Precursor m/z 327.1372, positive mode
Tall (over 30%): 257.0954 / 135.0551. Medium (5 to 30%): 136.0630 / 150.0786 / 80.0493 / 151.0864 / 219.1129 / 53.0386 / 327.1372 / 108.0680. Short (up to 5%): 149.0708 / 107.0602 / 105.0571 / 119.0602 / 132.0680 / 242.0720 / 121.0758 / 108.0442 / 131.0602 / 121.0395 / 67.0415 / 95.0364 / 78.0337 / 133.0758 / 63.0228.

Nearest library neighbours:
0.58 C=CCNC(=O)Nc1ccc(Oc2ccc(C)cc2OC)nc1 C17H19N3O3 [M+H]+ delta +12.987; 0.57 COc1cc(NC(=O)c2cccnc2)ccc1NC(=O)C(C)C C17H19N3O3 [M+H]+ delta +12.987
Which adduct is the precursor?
[M+H]+
Formula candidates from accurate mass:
C15H22N2O4S (-0.3 ppm), C8H17ClF2N10 (+1.5 ppm), C9H23N6O3PS (+2.8 ppm); 25 CHNOPSFCl formulas within 5 ppm
What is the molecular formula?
C15H22N2O4S
SMILES:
CC(C)S(=O)(=O)Nc1ccc2c(c1)OCC(C)(C)C(=O)N2C
Instrument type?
Orbitrap ID-X, MSn scans merged into one pseudo-MS2
Collision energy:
stepped or merged NCE 20/30/40/60
